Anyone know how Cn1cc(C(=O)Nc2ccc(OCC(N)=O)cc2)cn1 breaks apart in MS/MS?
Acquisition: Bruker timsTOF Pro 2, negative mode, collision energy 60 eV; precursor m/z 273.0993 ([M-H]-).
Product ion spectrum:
# m/z  intensidad (%)  asignación
134.025  100
107.037  70
106.031  66  C6H4NO-
78.035  47  C5H4N-
199.039  23
171.054  11
171.056  11
107.040  10  C6H5NO-
118.031  7  C7H4NO-
144.047  7  C9H6NO-
171.066  7
81.046  6  C4H5N2-
143.036  4
215.074  3
Ion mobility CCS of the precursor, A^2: 171.3
